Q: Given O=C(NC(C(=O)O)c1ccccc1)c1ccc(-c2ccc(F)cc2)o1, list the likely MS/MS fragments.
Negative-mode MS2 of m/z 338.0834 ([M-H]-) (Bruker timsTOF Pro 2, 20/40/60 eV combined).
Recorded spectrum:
large [> 30 %]: 161.039 / 294.094 [C18H13FNO2-]
medium [5–30 %]: 95.031 [C6H4F-] / 104.050 [C7H6N-] / 119.032 / 160.034 [C10H5FO-] / 161.053
Ion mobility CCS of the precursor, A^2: 255.0
